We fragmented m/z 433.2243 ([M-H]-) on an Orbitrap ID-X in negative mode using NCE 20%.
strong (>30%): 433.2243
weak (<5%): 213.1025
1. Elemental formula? C25H30N4O3
2. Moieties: amide, lactam, methoxy, tertiary amine, benzene ring, piperidine
3. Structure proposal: c1(C)ccc(C2=NC3(CCN(CC(=O)NCc4cccc(OC)c4)CC3)NC2=O)cc1C
